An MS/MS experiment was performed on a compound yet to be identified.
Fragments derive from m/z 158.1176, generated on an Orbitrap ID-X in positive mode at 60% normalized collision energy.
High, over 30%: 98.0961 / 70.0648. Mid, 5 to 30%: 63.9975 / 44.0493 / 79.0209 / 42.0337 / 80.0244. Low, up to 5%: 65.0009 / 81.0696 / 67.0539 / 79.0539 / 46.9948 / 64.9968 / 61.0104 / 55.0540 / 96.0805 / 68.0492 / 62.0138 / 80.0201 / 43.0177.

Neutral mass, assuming [M+H]+: 158.1176 - 1.0073 = 157.1103 Da.
No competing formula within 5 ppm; C8H15NO2 fits at +0.3 ppm with RDBE 2.
Subformula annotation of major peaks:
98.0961 C6H12N+, loss of acetic acid (C2H4O2)
81.0696 C6H9+, loss of C2H7NO2
79.0539 C6H7+, loss of C2H9NO2
70.0648 C4H8N+, loss of C4H8O2
67.0539 C5H7+, loss of C3H9NO2
44.0493 C2H6N+, loss of C6H10O2
42.0337 C2H4N+, loss of C6H12O2
Structural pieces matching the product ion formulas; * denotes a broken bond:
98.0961 *C1CCCCN1C
70.0648 *CCCN(*)C
Match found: C8H15NO2 / CN1CCCCC1CC(=O)O
